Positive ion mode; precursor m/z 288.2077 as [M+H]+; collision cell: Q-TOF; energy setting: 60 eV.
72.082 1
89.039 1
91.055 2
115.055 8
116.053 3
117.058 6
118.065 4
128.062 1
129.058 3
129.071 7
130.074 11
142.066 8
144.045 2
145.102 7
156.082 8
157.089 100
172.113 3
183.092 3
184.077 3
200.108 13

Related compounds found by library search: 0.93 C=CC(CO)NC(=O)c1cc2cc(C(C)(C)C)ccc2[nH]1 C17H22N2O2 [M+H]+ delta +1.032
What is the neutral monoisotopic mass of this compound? 287.1998
Formula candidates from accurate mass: C17H25N3O (+2.3 ppm), C15H30NO2P (-3.5 ppm), C16H30ClNO (-4.1 ppm), C12H25F4N3 (+6.8 ppm), C14H29N3OS (-9.4 ppm); 8 CHNOPSFCl formulas within 10 ppm
Suggest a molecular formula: C17H25N3O
Structure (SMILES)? CC(C)(CN)NC(=O)c1cc2cc(C(C)(C)C)ccc2[nH]1
